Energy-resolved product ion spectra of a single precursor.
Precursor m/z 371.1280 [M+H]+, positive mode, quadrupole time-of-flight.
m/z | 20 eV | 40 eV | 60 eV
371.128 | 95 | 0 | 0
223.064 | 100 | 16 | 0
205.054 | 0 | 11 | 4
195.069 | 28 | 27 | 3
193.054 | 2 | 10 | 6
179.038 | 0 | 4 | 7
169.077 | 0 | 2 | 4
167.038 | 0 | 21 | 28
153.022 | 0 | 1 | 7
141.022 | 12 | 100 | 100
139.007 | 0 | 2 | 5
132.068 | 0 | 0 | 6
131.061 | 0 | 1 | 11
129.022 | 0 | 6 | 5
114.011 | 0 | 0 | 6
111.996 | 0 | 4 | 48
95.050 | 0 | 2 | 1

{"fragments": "195.069 C10H12ClN2+, 167.038 C8H8ClN2+, 141.022 C6H6ClN2+, 131.061 C8H7N2+, 111.996 C5H3ClN+", "formula": "C19H19ClN4O2", "name": "5-chloro-2-{4-[3-(2-methoxyphenyl)-1,2,4-oxadiazol-5-yl]piperidin-1-yl}pyridine", "smiles": "COc1ccccc1-c1noc(C2CCN(c3ccc(Cl)cn3)CC2)n1"}
